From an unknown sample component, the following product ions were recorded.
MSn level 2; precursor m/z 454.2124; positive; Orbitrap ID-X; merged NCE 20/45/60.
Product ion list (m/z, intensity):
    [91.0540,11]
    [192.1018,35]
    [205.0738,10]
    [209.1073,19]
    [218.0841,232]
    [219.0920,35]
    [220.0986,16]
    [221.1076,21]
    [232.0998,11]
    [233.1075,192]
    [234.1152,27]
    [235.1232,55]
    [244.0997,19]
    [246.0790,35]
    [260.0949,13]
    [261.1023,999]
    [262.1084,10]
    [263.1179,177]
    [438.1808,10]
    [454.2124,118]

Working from [M+H]+: M = 454.2124 - 1.0073 = 453.2051 Da.
Tolerance 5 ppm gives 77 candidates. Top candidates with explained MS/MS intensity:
C28H27N3O3 -0.3 ppm, 99%
C21H32F4NO3P -1.0 ppm, 98%
C23H28ClN7O +1.6 ppm, 97%
C21H27N9OS -1.8 ppm, 97%
C22H28N7O2P +2.0 ppm, 99%
Rather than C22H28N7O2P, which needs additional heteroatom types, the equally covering C28H27N3O3 is selected (-0.3 ppm, RDBE 17).
Fragment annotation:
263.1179 C17H15N2O+, loss of C11H13NO2
261.1023 C17H13N2O+, loss of C11H15NO2
246.0790 C16H10N2O+, loss of C12H18NO2
235.1232 C16H15N2+, loss of C12H13NO3
233.1075 C16H13N2+, loss of C12H15NO3
219.0920 C15H11N2+, loss of C13H17NO3
218.0841 C15H10N2+, loss of C13H18NO3
Substructure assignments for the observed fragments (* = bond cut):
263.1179 *C(=O)C=Cc1c(-c2ccccc2)n(C)c2ncccc12
261.1023 *C(=O)C=Cc1c(-c2ccccc2)n(C)c2ncccc12
246.0790 *C(=O)C=Cc1c(-c2ccccc2)n(*)c2ncccc12
235.1232 *C=Cc1c(-c2ccccc2)n(C)c2ncccc12
Record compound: SIS3 free base [C28H27N3O3] COc1cc2c(cc1OC)CN(C(=O)C=Cc1c(-c3ccccc3)n(C)c3ncccc13)CC2
What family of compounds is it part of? Substituted pyrroles
